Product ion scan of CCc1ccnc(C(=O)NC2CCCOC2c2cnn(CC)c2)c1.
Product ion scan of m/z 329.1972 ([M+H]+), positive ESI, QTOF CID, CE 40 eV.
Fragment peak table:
peaks = [(179.1189,100,"C10H15N2O+"),(151.0879,43,"C8H11N2O+"),(134.0610,8,"C8H8NO+"),(124.0770,5,"C7H10NO+"),(123.0927,17,"C7H11N2+"),(109.0771,66,"C6H9N2+"),(106.0659,20,"C7H8N+"),(81.0456,8,"C4H5N2+")]
